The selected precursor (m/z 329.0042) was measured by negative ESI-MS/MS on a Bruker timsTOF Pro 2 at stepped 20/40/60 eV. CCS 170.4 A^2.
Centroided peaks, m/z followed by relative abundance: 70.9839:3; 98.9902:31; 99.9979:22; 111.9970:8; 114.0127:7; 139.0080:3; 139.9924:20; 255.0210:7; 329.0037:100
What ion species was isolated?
[M-H]-
Formula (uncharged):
C12H12Cl2N4OS
Structural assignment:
c1nnc(SCC(=O)NC(C)c2ccc(Cl)cc2Cl)[nH]1
